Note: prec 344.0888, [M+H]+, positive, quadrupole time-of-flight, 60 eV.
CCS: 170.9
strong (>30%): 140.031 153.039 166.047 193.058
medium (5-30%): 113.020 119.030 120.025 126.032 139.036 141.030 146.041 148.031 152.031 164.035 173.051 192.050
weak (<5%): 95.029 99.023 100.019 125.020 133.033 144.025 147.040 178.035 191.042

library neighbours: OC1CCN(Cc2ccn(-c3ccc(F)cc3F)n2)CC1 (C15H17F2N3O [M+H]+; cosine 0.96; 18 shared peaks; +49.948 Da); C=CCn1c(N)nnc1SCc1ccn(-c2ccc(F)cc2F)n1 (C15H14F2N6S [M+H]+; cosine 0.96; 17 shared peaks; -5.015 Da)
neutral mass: 343.0802
formula: C14H15F2N3O3S
smiles: CN(C)C(=O)CS(=O)(=O)Cc1ccn(-c2ccc(F)cc2F)n1
